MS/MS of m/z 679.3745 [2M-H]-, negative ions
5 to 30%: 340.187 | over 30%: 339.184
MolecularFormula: C19H24N4O2
MS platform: Bruker timsTOF Pro 2
Energy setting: stepped 20/40/60 eV
CCS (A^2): 263.4
